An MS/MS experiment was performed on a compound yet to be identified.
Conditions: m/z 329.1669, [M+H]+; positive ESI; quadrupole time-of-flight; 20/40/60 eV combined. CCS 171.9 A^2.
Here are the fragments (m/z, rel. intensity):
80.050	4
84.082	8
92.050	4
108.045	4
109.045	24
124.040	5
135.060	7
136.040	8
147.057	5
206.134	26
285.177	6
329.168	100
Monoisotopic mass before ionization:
328.1587
Neutral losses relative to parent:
CO2 (carbon dioxide) to 285.177
Are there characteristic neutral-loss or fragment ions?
109.045 = fluorobenzyl, 84.082 = tetrahydropyridinium (piperidine type)
Formula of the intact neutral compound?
C19H21FN2O2
Compound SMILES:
O=C(O)c1cccnc1CN1CCCCC1Cc1ccccc1F
